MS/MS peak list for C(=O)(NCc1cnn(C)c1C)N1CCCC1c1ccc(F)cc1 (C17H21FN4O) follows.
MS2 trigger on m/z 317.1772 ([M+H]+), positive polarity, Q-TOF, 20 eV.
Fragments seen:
(97.076 999) C5H9N2+; (109.076 256) C6H9N2+; (149.076 62) C10H10F+; (152.082 211) C7H10N3O+; (166.103 49) C10H13FN+; (192.082 266) C11H11FNO+; (221.108 30) C12H14FN2O+; (317.177 841) C17H22FN4O+
